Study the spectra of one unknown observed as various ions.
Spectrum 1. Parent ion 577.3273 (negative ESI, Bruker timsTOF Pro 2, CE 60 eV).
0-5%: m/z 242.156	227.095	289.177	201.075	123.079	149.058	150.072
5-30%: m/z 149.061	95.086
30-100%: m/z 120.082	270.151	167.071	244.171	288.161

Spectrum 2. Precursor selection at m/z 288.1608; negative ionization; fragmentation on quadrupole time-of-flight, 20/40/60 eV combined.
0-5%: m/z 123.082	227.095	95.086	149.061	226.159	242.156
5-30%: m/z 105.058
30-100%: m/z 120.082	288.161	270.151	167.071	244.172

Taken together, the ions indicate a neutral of 289.1673 from 577.3273 as [2M-H]-, 289.1681 from 288.1608 as [M-H]-.
Question: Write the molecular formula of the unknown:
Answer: C17H23NO3
Question: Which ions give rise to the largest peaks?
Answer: from the [M-H]- precursor, 270.151 C17H20NO2-, 244.172 C16H22NO-, 167.071 C9H11O3-, 120.082 C8H10N-, 105.058 C7H7N-
Question: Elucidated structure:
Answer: CCc1cccc(NC(=O)CC2(C(=O)O)CCCCC2)c1
